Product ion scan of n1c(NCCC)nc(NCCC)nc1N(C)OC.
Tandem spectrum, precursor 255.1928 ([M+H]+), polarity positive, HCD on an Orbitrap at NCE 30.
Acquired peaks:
**> 30 %** 140.081 154.096 182.128 196.144 209.151 224.175 255.193
**5–30 %** 223.167
